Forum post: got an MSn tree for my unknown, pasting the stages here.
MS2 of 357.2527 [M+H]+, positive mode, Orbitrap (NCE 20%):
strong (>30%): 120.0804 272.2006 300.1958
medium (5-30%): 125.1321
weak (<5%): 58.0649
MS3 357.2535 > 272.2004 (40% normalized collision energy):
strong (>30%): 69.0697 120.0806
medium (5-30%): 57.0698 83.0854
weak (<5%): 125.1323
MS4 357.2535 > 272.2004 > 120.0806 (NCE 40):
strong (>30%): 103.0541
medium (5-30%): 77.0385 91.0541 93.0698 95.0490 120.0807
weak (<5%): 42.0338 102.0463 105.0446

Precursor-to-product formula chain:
C22H33N2O2+ -(C4H7NO)-> C18H26NO+ -(C10H16O)-> C8H10N+
{"formula": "C22H32N2O2", "smiles": "CC(C)C1CCC(C(=O)NC(Cc2ccccc2)C(=O)NC2CC2)CC1"}
